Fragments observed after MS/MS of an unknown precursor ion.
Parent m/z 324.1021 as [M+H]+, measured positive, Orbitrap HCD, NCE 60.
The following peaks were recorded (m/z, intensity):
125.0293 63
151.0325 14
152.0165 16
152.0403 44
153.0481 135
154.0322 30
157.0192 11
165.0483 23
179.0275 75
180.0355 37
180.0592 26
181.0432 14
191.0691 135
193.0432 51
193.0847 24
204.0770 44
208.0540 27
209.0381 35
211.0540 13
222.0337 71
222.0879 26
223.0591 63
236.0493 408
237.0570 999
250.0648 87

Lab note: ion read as [M+H]+, so M = 324.1021 - 1.0073 = 323.0948 Da.
Searched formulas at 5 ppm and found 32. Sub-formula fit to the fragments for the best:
C22H13NO2 +0.6 ppm, 64%
C14H14F5NO2 +1.1 ppm, 72%
C12H11F2N7O2 +1.8 ppm, 73%
C8H16F3N3O7 +2.4 ppm, 72%
C14H17N3O4S +2.6 ppm, 100%
Discriminating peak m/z 208.0540: C14H17N3O4S explains as C9H10N3OS+; C12H11F2N7O2 has no candidate.
Best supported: C14H17N3O4S, mass error +2.6 ppm, RDBE 8.
Explained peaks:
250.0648 C11H12N3O2S+, loss of C3H6O2 (methyl acetate or propionic acid)
236.0493 C10H10N3O2S+, loss of C4H8O2
222.0337 C9H8N3O2S+, loss of C5H10O2
204.0770 C10H10N3O2+, loss of C4H8O2S
Fragment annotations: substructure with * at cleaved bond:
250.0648 *CSc1c(C)cnc2c1c(=O)n(C)c(=O)n2C
236.0493 *Sc1c(C)cnc2c1c(=O)n(C)c(=O)n2C
204.0770 *c1c(C)cnc2c1c(=O)n(C)c(=O)n2C
Final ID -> CCOC(=O)CSc1c(C)cnc2c1c(=O)n(C)c(=O)n2C | C14H17N3O4S
Similar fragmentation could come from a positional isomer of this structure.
